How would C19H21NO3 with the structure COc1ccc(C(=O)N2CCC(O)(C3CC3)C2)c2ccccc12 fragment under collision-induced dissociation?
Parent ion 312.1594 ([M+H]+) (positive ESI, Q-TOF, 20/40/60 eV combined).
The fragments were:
m 5 to 30%: 114.047 [C9H6+], 127.055 [C10H7+], 128.063 [C10H8+], 142.042 [C10H6O+], 157.065 [C11H9O+], 312.160 [C19H22NO3+]
s over 30%: 185.061 [C12H9O2+], 294.149 [C19H20NO2+]
Ion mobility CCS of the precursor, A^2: 175.2
